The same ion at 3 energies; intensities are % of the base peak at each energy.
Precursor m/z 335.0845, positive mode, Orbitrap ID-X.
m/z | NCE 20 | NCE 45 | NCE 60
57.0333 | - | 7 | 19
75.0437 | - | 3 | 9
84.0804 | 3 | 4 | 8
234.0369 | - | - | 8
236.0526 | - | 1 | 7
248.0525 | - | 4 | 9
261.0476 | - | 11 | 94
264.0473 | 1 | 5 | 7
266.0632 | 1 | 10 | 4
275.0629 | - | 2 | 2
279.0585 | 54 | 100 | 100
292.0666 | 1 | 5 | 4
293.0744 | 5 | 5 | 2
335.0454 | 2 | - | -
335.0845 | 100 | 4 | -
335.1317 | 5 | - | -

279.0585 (C16H11N2OS+) becomes the base peak at high energy, while 335.0845 (C19H15N2O2S+) holds that role at low energy.
Precursor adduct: [M+H]+
From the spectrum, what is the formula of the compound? C19H14N2O2S
Putative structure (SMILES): C(C)(=O)COc1nc(-c2ccccc2)cc(-c2cccs2)c1C#N
